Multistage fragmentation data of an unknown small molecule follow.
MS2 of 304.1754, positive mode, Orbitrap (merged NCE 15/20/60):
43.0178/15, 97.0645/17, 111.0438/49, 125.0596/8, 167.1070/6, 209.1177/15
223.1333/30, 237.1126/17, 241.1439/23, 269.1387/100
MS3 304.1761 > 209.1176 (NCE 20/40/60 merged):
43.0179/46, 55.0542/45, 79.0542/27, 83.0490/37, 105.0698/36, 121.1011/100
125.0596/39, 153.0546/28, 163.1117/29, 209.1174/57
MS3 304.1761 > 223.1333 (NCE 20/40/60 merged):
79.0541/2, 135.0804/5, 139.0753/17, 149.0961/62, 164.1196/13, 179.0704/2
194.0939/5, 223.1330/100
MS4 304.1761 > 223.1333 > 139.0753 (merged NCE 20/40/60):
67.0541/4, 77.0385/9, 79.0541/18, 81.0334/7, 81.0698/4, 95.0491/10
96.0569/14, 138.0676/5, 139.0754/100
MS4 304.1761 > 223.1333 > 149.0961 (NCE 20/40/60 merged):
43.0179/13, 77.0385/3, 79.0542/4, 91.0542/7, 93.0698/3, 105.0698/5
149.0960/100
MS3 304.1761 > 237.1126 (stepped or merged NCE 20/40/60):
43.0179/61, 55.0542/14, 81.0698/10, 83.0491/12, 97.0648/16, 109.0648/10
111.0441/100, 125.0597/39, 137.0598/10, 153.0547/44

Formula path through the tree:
C14H26NO6+ -(C2H9NO3)-> C12H17O3+
C14H26NO6+ -(CH7NO3)-> C13H19O3+ -(C5H8O)-> C8H11O2+
C14H26NO6+ -(CH7NO3)-> C13H19O3+ -(C3H6O2)-> C10H13O+
C14H26NO6+ -(CH9NO2)-> C13H17O4+
Question: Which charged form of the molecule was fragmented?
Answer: [M+NH4]+
Question: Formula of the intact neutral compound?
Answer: C14H22O6
Question: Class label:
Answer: Lipids and lipid-like molecules > Fatty Acyls > Fatty alcohols
Question: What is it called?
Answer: methyl 2-ethyl-4-[(3R,4R,5S)-5-hydroxy-4,5-dimethyl-2-oxooxolan-3-yl]-2-methyl-3-oxobutanoate
Question: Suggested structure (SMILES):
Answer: CCC(C)(C(=O)CC1C(=O)OC(C)(O)C1C)C(=O)OC
